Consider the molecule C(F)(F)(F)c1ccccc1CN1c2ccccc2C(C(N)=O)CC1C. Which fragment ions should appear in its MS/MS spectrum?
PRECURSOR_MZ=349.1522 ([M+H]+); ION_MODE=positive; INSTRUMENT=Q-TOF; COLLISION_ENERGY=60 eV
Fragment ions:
[146.0972, 100], [130.0659, 43], [144.0815, 31], [131.0732, 25] "C9H9N+", [159.0423, 12] "C8H6F3+", [118.0655, 12] "C8H8N+", [109.0453, 8] "C7H6F+", [117.0578, 7] "C8H7N+", [195.0611, 7], [214.0596, 5], [105.0705, 4], [215.0674, 3], [129.0703, 3] "C10H9+", [158.0609, 3] "C10H8NO+", [106.0657, 2], [256.0943, 2] "C13H13F3NO+"
